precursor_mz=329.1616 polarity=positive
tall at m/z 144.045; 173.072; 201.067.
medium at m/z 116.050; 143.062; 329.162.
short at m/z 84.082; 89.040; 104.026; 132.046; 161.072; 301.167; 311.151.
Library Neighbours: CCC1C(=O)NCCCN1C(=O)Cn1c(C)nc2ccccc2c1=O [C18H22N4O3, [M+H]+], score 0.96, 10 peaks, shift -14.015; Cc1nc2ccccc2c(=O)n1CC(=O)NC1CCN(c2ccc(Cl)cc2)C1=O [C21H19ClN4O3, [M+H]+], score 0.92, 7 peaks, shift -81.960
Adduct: [M+H]+
Neutral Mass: 328.1535
Formula: C17H20N4O3
Fragments: 301.167 C16H21N4O2+; 201.067 C11H9N2O2+; 173.072 C10H9N2O+; 144.045 C9H6NO+; 143.062 C9H7N2+
Rdbe: 10
Smiles: c1ccc2c(=O)n(CC(=O)N3CCCNC(=O)C3C)c(C)nc2c1
Instrument: Bruker timsTOF Pro 2
Collision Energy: stepped 20/40/60 eV
Ccs: 176.3
